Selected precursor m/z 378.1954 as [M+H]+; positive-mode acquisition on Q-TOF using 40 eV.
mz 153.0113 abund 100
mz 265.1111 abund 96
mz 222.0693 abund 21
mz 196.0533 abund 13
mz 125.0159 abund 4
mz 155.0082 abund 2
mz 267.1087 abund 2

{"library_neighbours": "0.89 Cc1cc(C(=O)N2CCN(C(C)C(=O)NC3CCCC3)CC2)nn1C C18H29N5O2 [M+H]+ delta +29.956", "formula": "C20H28ClN3O2", "fragments": "265.1111 C14H18ClN2O+; 222.0693 C12H13ClNO+; 196.0533 C10H11ClNO+; 153.0113 C8H6ClO+; 125.0159 C7H6Cl+", "smiles": "Cc1ccc(C(=O)N2CCN(C(C)C(=O)N3CCCCC3)CC2)cc1Cl"}
